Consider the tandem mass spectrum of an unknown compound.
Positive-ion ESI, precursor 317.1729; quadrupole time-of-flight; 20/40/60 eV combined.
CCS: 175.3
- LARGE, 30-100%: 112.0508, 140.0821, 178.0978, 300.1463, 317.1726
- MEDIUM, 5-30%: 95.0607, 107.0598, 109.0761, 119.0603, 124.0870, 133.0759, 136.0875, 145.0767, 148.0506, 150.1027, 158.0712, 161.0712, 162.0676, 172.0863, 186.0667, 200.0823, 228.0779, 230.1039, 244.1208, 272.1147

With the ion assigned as [M+H]+, the free molecule has mass 317.1729 - 1.0073 = 316.1656.
Got 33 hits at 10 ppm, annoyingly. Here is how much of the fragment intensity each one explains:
C12H21FN6O3 -0.9 ppm, 89%
C13H25N4O3P -2.5 ppm, 83%
C15H20N6O2 +2.7 ppm, 100%
C10H21ClN10 +5.4 ppm, 72%
C12H24N6O2S -8.0 ppm, 71%
With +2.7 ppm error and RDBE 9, C15H20N6O2 fits the fragments better than the alternatives.
Going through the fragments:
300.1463 C15H18N5O2+, loss of ammonia (H3N)
178.0978 C9H12N3O+, loss of C6H9N3O
140.0821 C6H10N3O+, loss of C9H11N3O
112.0508 C4H6N3O+, loss of C11H15N3O
95.0607 C5H7N2+, loss of C10H14N4O2
Putative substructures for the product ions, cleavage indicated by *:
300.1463 *C(=O)CCC(Nc1cc(OCC)ncn1)C(*)c1cnn(C)c1
178.0978 *C1CCC(=O)NC1c1cnn(C)c1
140.0821 *Nc1cc(OCC)ncn1
112.0508 *Nc1cc(O*)ncn1
Spectrum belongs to (5R,6S)-5-[(6-ethoxypyrimidin-4-yl)amino]-6-(1-methyl-1H-pyrazol-4-yl)piperidin-2-one (C15H20N6O2); structure given as CCOc1cc(NC2CCC(=O)NC2c2cnn(C)c2)ncn1.
